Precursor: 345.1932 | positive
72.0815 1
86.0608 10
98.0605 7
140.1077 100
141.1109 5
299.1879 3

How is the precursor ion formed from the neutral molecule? [M+H]+. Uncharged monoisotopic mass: 344.1848. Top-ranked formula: C18H24N4O3. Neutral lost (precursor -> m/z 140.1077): C10H11N3O2. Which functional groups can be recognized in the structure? amide; lactam; furan; pyrazole. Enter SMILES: Cc1ccc(-c2n[nH]c(NC(=O)C(C(C)C)N3CCCC3=O)c2C)o1. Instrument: Bruker timsTOF Pro 2. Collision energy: 40 eV. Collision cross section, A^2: 185.8.
